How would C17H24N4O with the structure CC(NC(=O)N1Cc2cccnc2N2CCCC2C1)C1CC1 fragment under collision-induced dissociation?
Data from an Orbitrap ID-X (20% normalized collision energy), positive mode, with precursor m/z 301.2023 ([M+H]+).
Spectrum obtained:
69.0698:20 173.1076:41 190.1340:819 216.1134:52 233.1400:31 301.2027:999
